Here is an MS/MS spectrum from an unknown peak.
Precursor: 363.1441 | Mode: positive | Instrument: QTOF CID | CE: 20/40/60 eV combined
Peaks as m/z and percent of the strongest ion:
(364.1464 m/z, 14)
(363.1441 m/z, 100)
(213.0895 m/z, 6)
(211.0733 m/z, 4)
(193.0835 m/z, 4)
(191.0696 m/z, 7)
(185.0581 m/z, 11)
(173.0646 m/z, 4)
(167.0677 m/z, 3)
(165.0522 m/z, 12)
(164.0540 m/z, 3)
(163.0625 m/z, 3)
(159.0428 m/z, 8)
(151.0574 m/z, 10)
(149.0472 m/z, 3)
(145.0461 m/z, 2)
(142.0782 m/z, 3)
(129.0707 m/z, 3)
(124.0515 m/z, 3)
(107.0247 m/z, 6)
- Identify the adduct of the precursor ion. [M+H]+
- Monoisotopic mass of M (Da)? 362.1354
- Neutral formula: C18H17F3N4O
- Index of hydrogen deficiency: 11
- functional_groups: benzene ring; pyrrolidine; pyrimidine; trifluoromethyl
- What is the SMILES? Cc1noc2ncnc(N3CCCC3(C)c3ccc(C(F)(F)F)cc3)c12
- Identity: 2-methyl-1-{3-methyl-[1,2]oxazolo[5,4-d]pyrimidin-4-yl}-2-[4-(trifluoromethyl)phenyl]pyrrolidine
